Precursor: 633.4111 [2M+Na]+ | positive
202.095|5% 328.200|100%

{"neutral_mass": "305.2103", "formula": "C17H27N3O2", "groups": "amide; pyrazole", "smiles": "CCOC1CC(N(C)C(=O)c2cc(C)n(C)n2)C12CCCC2", "instrument": "Bruker timsTOF Pro 2", "collision_energy": "60 eV", "ccs": "265.5"}
